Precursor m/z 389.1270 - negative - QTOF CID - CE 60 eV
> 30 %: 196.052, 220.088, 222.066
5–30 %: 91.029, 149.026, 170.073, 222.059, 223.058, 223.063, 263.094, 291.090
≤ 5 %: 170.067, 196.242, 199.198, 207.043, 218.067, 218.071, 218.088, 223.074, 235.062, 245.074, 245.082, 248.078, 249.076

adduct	[M+HCOO]-
formula	C17H17FN4O3
smiles	COC1CC(C(N)=O)N(C(=O)c2ccc(-c3cncnc3)cc2F)C1
